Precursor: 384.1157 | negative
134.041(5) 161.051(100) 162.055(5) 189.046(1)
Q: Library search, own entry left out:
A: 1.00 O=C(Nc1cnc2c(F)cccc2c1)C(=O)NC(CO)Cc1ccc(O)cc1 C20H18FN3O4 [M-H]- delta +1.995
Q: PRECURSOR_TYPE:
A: [M-H]-
Q: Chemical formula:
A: C20H17F2N3O3
Q: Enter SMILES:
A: O=C(Nc1cnc2c(F)cccc2c1)C(=O)NC(CO)Cc1ccc(F)cc1
Q: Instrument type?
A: Bruker timsTOF Pro 2
Q: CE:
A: 40 eV
Q: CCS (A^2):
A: 194.4
